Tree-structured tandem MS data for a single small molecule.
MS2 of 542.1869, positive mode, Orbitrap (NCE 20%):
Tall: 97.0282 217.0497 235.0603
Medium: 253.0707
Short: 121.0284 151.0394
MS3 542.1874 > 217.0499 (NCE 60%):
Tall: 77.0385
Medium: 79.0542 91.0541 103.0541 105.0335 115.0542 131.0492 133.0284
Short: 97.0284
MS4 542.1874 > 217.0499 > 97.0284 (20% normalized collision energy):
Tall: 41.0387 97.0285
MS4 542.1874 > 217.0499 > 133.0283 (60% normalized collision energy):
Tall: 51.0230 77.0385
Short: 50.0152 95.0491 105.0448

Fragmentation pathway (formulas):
C24H32NO13+ -(C12H23NO9)-> C12H9O4+ -(C7H4O2)-> C5H5O2+
C24H32NO13+ -(C12H23NO9)-> C12H9O4+ -(C4H4O2)-> C8H5O2+
ADDUCT	[M+NH4]+
FORMULA	C24H28O13
CLASS	Carbohydrates and carbohydrate conjugates
NP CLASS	Terpenoids; Meroterpenoids
SMILES	O=C(OCC1(O)COC(OC2C(Oc3ccc(O)cc3)OC(CO)C(O)C2O)C1O)c1ccc(O)cc1
